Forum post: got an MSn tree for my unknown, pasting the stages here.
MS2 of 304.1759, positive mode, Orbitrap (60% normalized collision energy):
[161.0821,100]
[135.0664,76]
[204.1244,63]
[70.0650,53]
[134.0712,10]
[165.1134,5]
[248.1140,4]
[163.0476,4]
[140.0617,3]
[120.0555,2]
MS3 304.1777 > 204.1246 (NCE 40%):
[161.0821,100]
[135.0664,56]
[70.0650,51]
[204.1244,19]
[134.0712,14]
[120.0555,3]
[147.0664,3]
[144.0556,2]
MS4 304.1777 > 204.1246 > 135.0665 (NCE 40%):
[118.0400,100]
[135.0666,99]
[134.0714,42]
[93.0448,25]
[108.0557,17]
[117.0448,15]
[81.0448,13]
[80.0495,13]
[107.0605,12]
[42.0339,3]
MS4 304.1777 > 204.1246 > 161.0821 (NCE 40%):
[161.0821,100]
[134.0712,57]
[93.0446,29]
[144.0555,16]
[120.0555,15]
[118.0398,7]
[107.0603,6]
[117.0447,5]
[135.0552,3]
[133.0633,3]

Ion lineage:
C15H22N5O2+ -(C5H8O2)-> C10H14N5+ -(C4H7N)-> C6H7N4+
C15H22N5O2+ -(C5H8O2)-> C10H14N5+ -(C2H5N)-> C8H9N4+
Q: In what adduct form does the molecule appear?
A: [M+H]+
Q: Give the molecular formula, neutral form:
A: C15H21N5O2
Q: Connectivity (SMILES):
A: c1c[nH]c2c(N3CCN(C(=O)OC(C)(C)C)CC3)ncnc12
